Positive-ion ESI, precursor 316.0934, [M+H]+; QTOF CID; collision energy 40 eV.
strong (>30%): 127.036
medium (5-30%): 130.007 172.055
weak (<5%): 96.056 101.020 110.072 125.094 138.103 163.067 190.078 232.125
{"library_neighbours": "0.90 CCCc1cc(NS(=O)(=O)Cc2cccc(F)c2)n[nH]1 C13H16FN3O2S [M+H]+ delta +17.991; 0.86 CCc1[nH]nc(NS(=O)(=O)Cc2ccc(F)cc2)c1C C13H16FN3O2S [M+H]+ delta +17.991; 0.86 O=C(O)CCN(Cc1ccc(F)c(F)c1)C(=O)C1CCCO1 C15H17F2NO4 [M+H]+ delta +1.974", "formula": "C13H15F2N3O2S", "groups": "sulfonamide, benzene ring, pyrazole, aryl fluoride", "smiles": "CC(C)c1cc(NS(=O)(=O)Cc2ccc(F)cc2F)[nH]n1"}
